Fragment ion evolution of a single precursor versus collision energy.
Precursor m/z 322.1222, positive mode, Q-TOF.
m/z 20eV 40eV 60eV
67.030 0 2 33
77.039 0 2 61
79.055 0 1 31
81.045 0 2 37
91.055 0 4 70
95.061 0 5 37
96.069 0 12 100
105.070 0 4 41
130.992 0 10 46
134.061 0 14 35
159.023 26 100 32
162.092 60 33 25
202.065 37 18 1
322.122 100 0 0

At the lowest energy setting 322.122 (C15H20N3O3S+) is the base peak; at the highest, 96.069 (C5H8N2+) is.
adduct: [M+H]+
formula: C15H19N3O3S
name: 4-[(1-ethyl-1H-pyrazol-4-yl)sulfonyl]-7-methyl-2,3,4,5-tetrahydro-1,4-benzoxazepine
smiles: CCn1cc(S(=O)(=O)N2CCOc3ccc(C)cc3C2)cn1
